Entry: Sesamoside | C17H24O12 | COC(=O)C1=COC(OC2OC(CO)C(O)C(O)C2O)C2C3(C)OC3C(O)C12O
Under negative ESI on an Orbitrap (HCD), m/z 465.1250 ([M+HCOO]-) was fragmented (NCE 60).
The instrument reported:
strong (>30%): 44.9978 [CHO2-] 59.0134 [C2H3O2-] 68.9978 [C3HO2-] 71.0134 [C3H3O2-] 99.0084 [C4H3O3-] 101.0240 [C4H5O3-] 127.0033 [C5H3O4-]
medium (5-30%): 89.0240 [C3H5O3-] 97.0291 [C5H5O2-] 107.0499 [C7H7O-] 135.0449 [C8H7O2-] 159.0294 [C6H7O5-] 161.0241 [C9H5O3-] 163.0398 [C9H7O3-] 179.0345 [C9H7O4-] 193.0499 [C10H9O4-]
